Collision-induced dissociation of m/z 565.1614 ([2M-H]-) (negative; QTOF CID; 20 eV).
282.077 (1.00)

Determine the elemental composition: C16H13NO4. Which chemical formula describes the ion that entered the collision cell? C32H25N2O8-. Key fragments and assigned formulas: 282.077 C16H12NO4-.
